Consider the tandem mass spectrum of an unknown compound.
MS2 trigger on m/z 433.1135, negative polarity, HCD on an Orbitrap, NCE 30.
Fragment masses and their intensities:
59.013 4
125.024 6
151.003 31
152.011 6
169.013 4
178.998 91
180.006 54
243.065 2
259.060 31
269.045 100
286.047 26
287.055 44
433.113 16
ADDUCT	[M-H]-
NEUTRAL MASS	434.1213
PRECURSOR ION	C21H21O10-
FRAGMENTS	269.045 C15H9O5-; 180.006 C8H4O5-; 178.998 C8H3O5-
DIAGNOSTIC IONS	59.013 = acetate or sugar cross-ring ion
FORMULA	C21H22O10
RDBE	11
CLASS	Phenylpropanoids and polyketides > Flavonoids > Flavonoid glycosides
NP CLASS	Shikimates and Phenylpropanoids > Flavonoids > Dihydroflavonols
GROUPS	ketone; phenol; alcohol; glycoside; benzene ring
SMILES	CC1OC(OC2C(=O)c3c(O)cc(O)cc3OC2c2ccc(O)cc2)C(O)C(O)C1O
NAME	Isoengeletin
